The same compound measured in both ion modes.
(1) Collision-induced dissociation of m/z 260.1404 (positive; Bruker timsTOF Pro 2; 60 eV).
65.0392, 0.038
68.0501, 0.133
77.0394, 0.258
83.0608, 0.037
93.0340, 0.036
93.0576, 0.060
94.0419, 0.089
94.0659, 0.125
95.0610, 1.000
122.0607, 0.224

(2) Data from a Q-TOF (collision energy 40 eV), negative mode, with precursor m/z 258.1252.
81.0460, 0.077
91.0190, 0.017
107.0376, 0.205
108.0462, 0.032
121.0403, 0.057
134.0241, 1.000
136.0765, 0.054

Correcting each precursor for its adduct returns 259.1331 from 260.1404 as [M+H]+, 259.1325 from 258.1252 as [M-H]-.
1. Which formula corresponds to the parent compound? C14H17N3O2
2. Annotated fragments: from the [M+H]+ precursor, 122.0607 C7H8NO+, 95.0610 C5H7N2+, 94.0659 C6H8N+, 94.0419 C4H4N3+, 77.0394 C6H5+
3. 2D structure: CCOc1cccc(NC(=O)Cn2cc(C)cn2)c1
4. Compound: N-(3-ethoxyphenyl)-2-(4-methyl-1H-pyrazol-1-yl)acetamide
